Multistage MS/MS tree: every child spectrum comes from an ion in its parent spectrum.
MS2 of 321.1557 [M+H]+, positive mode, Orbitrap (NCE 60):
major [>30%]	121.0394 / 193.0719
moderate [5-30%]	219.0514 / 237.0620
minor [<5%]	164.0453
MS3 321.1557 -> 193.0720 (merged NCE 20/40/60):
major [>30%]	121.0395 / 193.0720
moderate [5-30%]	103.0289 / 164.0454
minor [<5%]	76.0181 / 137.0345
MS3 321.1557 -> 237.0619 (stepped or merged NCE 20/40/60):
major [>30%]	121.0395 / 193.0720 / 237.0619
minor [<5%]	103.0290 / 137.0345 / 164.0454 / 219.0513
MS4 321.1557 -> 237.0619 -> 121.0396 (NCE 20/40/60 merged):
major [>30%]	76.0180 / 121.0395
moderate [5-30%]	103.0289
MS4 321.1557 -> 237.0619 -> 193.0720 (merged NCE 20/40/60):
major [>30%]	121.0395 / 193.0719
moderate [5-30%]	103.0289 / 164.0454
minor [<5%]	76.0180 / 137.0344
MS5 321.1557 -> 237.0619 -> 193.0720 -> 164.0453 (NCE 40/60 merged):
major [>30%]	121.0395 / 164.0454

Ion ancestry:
C15H21N4O4+ -(C7H12O2)-> C8H9N4O2+
C15H21N4O4+ -(C6H12)-> C9H9N4O4+ -(CO2)-> C8H9N4O2+ -(CH3N)-> C7H6N3O2+
{"formula": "C15H20N4O4", "smiles": "CCOc1ccc(-c2noc(CNC(=O)OC(C)(C)C)n2)cn1"}
